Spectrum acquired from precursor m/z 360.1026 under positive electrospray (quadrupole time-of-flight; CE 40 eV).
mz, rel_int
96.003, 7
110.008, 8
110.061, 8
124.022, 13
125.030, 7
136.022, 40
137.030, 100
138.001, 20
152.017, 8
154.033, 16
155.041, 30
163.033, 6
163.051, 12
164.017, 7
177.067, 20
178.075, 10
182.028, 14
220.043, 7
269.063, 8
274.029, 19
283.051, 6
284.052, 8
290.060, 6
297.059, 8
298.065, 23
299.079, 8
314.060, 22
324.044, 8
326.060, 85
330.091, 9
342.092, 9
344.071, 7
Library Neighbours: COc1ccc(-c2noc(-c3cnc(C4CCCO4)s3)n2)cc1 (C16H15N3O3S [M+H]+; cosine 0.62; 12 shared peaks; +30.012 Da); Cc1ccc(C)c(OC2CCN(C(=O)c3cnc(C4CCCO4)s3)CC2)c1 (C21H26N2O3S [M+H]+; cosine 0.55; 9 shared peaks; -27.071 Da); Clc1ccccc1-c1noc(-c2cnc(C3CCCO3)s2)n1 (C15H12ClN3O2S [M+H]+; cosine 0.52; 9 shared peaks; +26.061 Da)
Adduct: [M+H]+
Candidate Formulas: C9H17Cl2F2N9 (+0.3 ppm), C11H20Cl2F5N3 (-0.3 ppm), C17H17N3O4S (+3.7 ppm), C16H20F2NO2PS (+9.1 ppm); 102 CHNOPSFCl formulas within 10 ppm
Formula: C17H17N3O4S
Smiles: COc1ccc(-c2noc(-c3cnc(C4CCCO4)s3)n2)cc1OC
